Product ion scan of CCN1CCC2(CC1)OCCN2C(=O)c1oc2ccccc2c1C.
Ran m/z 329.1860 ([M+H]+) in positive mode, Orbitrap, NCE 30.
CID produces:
strong (>30%): 202.0862
medium (5-30%): 58.0647 159.0437
weak (<5%): 329.1865
